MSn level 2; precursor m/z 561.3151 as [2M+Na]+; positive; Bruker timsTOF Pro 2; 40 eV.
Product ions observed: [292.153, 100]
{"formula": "C14H23NO4", "precursor_ion": "C28H46N2NaO8+", "fragments": "292.153 C14H23NNaO4+", "rdbe": "4"}
